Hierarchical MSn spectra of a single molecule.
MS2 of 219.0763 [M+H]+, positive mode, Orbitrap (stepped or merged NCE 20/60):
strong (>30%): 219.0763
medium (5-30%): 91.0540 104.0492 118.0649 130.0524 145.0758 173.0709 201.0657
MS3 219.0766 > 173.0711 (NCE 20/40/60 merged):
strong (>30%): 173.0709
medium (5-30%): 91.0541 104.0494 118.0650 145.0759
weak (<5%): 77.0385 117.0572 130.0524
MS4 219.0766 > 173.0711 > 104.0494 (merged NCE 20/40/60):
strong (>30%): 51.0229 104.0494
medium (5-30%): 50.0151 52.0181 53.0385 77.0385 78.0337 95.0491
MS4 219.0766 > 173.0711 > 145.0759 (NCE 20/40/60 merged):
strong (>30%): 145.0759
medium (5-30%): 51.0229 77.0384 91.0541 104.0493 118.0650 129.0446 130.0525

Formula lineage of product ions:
C11H11N2O3+ -(CH2O2)-> C10H9N2O+ -(CO)-> C9H9N2+
Formula: C11H10N2O3
Smiles: Cc1ccc2c(=O)c(C(=O)O)cn(C)c2n1
